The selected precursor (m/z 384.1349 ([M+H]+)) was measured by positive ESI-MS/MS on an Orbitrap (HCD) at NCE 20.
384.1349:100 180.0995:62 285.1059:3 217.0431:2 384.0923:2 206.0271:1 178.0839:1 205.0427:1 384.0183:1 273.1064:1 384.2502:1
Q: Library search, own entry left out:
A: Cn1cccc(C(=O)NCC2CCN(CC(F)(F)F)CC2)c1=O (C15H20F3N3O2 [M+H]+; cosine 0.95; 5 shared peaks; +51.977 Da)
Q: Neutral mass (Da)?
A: 383.1279
Q: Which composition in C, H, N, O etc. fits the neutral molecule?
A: C18H20F3N3OS
Q: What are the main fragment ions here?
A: 180.0995 C8H13F3N+
Q: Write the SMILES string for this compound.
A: O=C(NCC1CCN(CC(F)(F)F)CC1)c1csc(-c2ccccc2)n1
